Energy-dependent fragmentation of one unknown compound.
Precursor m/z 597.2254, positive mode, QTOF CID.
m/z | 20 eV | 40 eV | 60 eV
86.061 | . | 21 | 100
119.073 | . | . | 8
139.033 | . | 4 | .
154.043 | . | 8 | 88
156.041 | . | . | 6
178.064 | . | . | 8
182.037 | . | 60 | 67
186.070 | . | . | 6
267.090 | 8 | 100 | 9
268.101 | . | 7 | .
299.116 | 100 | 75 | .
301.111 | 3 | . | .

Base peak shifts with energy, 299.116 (C14H20ClN2O3+) first, then 86.061 (C4H8NO+) at the top of the ramp.
Ion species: [2M+H]+. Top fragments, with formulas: 299.116 C14H20ClN2O3+; 267.090 C13H16ClN2O2+; 182.037 C9H9ClNO+; 154.043 C8H9ClN+; 86.061 C4H8NO+. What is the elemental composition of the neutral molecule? C14H19ClN2O3. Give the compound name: N-[2-(2-chlorophenyl)-2-methoxyethyl]morpholine-3-carboxamide. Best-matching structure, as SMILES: COC(CNC(=O)C1COCCN1)c1ccccc1Cl.
